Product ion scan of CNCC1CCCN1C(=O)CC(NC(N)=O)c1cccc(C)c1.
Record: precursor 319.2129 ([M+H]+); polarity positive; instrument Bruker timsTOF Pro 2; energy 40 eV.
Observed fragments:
strong (above 30% of base peak): 120.0819 [C8H10N+], 145.0659 [C10H9O+], 228.1393 [C15H18NO+]
medium (5-30%): 84.0821 [C5H10N+], 113.1083 [C6H13N2+], 117.0707 [C9H9+], 126.0922 [C7H12NO+], 141.1032 [C7H13N2O+], 146.0626 [C9H8NO+], 271.1447 [C16H19N2O2+]
weak (below 5%): 91.0554 [C7H7+], 93.0709 [C7H9+], 115.0554 [C9H7+], 115.1238 [C6H15N2+], 163.0873 [C9H11N2O+]
